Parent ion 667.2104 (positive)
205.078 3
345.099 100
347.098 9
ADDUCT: [2M+Na]+
FORMULA: C14H18N4O3S
GROUPS: amide; imide; urea; piperidine; thiazole
SMILES: Cc1csc(C2CCCCN2C(=O)CN2C(=O)CNC2=O)n1
INSTRUMENT: Bruker timsTOF Pro 2
COLLISION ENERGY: stepped 20/40/60 eV
CCS: 239.7
